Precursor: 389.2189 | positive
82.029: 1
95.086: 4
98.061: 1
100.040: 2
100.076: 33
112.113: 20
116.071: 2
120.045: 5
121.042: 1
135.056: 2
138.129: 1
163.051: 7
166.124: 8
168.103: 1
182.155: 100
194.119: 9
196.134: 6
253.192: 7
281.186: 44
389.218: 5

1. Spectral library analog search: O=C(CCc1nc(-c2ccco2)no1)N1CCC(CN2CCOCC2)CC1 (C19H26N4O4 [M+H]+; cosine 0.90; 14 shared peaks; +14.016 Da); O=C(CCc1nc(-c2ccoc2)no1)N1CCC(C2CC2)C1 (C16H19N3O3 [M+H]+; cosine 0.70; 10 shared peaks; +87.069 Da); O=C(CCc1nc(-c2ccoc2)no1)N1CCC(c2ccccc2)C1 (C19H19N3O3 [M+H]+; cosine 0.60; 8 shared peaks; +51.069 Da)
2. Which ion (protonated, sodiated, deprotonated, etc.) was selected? [M+H]+
3. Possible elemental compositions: C11H30FN8O4P (+1.2 ppm), C20H28N4O4 (+1.5 ppm), C20H36O3S2 (+2.7 ppm), C13H25FN10O3 (+5.4 ppm), C15H34F2N4OS2 (-6.7 ppm); 67 CHNOPSFCl formulas within 10 ppm
4. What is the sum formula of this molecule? C20H28N4O4
5. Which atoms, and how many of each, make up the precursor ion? C20H29N4O4+
6. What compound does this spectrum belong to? 3-[3-(furan-2-yl)-1,2,4-oxadiazol-5-yl]-1-{4-[2-(morpholin-4-yl)ethyl]piperidin-1-yl}propan-1-one
7. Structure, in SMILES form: O=C(CCc1nc(-c2ccco2)no1)N1CCC(CCN2CCOCC2)CC1
8. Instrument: Bruker timsTOF Pro 2
9. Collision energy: 40 eV
10. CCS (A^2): 186.4
